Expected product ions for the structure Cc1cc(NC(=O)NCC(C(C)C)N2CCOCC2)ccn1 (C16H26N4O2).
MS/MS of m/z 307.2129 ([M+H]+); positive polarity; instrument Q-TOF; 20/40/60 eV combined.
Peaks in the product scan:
m/z	RA	annotation
100.0764	5.0	C5H10NO+
109.0767	10.9	C6H9N2+
135.0561	100.0	C7H7N2O+
156.1389	6.2	C9H18NO+
164.0823	3.4	C8H10N3O+
173.1654	12.9	C9H21N2O+
199.1450	5.1	C10H19N2O2+
220.1451	20.1	C12H18N3O+
307.2136	27.1	C16H27N4O2+
CCS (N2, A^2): 177.5
